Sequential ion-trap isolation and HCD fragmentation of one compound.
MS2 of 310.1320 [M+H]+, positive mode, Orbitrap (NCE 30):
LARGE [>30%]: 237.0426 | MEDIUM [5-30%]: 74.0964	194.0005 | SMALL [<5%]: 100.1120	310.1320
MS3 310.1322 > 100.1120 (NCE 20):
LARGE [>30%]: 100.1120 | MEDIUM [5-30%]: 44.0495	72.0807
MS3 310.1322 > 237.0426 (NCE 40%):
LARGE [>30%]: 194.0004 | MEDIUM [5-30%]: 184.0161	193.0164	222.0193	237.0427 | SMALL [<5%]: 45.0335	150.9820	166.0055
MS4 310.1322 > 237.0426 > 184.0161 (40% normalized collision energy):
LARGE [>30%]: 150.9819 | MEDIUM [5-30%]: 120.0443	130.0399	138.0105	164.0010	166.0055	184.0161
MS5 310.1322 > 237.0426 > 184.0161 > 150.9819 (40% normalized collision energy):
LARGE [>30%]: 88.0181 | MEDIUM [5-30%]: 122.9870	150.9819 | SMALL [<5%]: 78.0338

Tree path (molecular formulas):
C15H21ClN3O2+ -(C9H7ClN2O2)-> C6H14N+
C15H21ClN3O2+ -(C4H11N)-> C11H10ClN2O2+ -(C3H3N)-> C8H7ClNO2+ -(CH5O)-> C7H2ClNO+
Question: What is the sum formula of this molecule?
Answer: C15H20ClN3O2
Question: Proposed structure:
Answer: CCN(CC)CCNC(=O)c1cc(C#N)c(Cl)cc1OC
